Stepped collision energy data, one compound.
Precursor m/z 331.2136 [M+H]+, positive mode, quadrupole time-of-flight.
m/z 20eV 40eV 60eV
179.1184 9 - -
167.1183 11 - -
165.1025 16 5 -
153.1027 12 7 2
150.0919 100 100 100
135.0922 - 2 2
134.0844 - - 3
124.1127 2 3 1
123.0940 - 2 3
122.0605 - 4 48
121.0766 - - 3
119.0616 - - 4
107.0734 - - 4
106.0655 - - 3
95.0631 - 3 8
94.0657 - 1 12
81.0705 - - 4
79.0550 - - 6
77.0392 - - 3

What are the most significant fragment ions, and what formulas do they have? 167.1183 C9H15N2O+, 165.1025 C9H13N2O+, 153.1027 C8H13N2O+, 150.0919 C9H12NO+, 122.0605 C7H8NO+, 94.0657 C6H8N+. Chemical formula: C18H26N4O2. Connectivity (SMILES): CCn1c(C)cc(C(=O)NCC2CCOC2c2cnn(C)c2)c1C. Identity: rac-1-ethyl-2,5-dimethyl-N-{[(2R,3S)-2-(1-methyl-1H-pyrazol-4-yl)oxolan-3-yl]methyl}-1H-pyrrole-3-carboxamide.
